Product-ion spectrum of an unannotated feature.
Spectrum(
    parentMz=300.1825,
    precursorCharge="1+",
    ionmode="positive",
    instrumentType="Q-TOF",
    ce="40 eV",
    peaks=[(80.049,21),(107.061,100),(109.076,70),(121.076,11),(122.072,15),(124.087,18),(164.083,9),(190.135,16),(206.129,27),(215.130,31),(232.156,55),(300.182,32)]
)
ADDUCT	[M+H]+
FORMULA	C16H21N5O
SMILES	Cc1cnc(CN2CCCC(c3noc(C4CC4)n3)C2)cn1
